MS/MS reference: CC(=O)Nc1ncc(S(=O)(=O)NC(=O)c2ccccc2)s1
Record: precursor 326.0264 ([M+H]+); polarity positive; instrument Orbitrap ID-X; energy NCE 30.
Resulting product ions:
(101.017, 0.04) [C3H5N2S+] (105.033, 0.98) [C7H5O+] (114.996, 0.06) (122.060, 0.15) [C7H8NO+] (162.963, 1.00) [C3H3N2O2S2+] (180.974, 0.67) (204.974, 0.22) [C5H5N2O3S2+] (284.016, 0.42) [C10H10N3O3S2+].
